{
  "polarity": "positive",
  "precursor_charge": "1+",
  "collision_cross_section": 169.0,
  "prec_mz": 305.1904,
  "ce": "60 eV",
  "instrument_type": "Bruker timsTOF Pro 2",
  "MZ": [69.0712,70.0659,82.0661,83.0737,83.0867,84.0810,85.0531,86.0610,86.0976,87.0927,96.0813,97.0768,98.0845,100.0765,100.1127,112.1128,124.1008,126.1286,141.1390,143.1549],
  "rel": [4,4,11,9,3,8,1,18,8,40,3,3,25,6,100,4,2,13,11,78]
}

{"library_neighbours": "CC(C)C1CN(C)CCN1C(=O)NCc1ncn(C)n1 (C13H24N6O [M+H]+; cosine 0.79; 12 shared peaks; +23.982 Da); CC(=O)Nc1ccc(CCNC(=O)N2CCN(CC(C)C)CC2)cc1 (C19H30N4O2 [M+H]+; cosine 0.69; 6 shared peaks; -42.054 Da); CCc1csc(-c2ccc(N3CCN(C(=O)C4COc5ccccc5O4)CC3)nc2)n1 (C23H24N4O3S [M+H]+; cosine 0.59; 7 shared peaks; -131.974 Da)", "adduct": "[M+H]+", "candidate_formulas": "C9H23F3N6O2 (-1.1 ppm), C14H28N2O3S (+3.5 ppm), C16H29ClO3 (+8.6 ppm); 15 CHNOPSFCl formulas within 10 ppm", "formula": "C14H28N2O3S", "fragments": "143.1549 C8H19N2+; 100.1127 C6H14N+; 98.0845 C5H10N2+; 87.0927 C4H11N2+; 86.0610 C4H8NO+", "smiles": "CC(C)C1CN(C)CCN1C(=O)CS(=O)(=O)C(C)(C)C"}
